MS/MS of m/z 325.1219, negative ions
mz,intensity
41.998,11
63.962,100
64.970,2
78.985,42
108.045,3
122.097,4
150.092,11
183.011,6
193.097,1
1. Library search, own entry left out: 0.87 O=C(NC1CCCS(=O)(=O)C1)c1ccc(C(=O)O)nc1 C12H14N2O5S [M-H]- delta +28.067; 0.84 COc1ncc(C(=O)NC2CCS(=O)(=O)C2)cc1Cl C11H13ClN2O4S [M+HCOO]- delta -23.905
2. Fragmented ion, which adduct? [M-H]-
3. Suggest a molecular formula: C15H22N2O4S
4. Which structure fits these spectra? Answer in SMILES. CC(C)Cc1cc(C(=O)NC2(C)CCS(=O)(=O)C2)cc(=O)[nH]1
5. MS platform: Orbitrap ID-X
6. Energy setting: NCE 60%
